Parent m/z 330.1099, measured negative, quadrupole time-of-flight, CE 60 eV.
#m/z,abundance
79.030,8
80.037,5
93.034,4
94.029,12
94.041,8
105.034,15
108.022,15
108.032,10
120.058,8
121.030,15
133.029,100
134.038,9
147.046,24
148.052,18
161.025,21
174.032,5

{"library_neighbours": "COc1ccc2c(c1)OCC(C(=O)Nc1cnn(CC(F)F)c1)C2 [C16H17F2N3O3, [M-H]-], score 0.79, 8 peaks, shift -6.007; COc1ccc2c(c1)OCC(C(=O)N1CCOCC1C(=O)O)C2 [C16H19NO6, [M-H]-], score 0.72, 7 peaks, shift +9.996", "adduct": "[M-H]-", "neutral_mass": "331.1168", "formula": "C16H17N3O5", "precursor_ion": "C16H16N3O5-", "smiles": "COc1ccc2c(c1)OCC(C(=O)Nc1cnn(CC(=O)O)c1)C2"}
